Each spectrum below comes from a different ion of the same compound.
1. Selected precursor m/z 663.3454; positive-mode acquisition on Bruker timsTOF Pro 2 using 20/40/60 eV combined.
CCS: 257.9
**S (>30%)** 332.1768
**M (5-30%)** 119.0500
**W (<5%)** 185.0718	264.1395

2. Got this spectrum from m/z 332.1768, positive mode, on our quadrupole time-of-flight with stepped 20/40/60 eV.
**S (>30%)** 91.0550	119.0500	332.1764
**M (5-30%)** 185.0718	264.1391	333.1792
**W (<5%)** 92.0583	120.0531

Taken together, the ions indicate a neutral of 331.1691 from 663.3454 as [2M+H]+; 331.1695 from 332.1768 as [M+H]+.
1. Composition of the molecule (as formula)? C21H21N3O
2. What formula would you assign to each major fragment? from the [M+H]+ precursor, 264.1391 C18H18NO+, 185.0718 C11H9N2O+, 119.0500 C8H7O+, 91.0550 C7H7+
3. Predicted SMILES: O=C(c1cccc(Cn2ccnc2)c1)N1CCC(c2ccccc2)C1
4. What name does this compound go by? 1-{[3-(3-phenylpyrrolidine-1-carbonyl)phenyl]methyl}-1H-imidazole
